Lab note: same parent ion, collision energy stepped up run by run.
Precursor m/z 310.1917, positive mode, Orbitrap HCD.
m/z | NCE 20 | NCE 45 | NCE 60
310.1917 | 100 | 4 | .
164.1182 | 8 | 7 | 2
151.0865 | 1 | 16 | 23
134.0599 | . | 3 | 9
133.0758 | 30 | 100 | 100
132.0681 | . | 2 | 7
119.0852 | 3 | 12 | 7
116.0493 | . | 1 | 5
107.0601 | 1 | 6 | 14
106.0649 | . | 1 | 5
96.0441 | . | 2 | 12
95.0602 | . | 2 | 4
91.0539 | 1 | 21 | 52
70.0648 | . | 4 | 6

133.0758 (C8H9N2+) becomes the base peak at high energy, while 310.1917 (C19H24N3O+) holds that role at low energy.
{"adduct": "[M+H]+", "fragments": "151.0865 C8H11N2O+, 133.0758 C8H9N2+, 119.0852 C9H11+, 107.0601 C6H7N2+, 96.0441 C5H6NO+, 91.0539 C7H7+", "formula": "C19H23N3O", "smiles": "c1ccnc(N2CC(N(C)C(=O)C(CC)c3ccccc3)C2)c1"}
